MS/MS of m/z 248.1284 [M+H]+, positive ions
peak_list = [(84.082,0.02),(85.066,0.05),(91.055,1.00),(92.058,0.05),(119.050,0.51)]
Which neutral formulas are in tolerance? C14H17NO3 (+1.1 ppm), C12H19F2NS (+2.0 ppm), C11H18FNO4 (-3.5 ppm), C9H18ClN5O (+4.6 ppm), C7H14FN7O2 (+7.4 ppm); 9 CHNOPSFCl formulas within 10 ppm
What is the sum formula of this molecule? C14H17NO3
Can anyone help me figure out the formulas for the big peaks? 119.050 C8H7O+, 91.055 C7H7+, 85.066 C5H9O+
Structural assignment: c1cccc2c1OC(C(=O)NCC1CCCO1)C2
Annotated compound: N-[(oxolan-2-yl)methyl]-2,3-dihydro-1-benzofuran-2-carboxamide
Instrument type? Bruker timsTOF Pro 2
Energy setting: 40 eV
CCS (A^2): 156.6
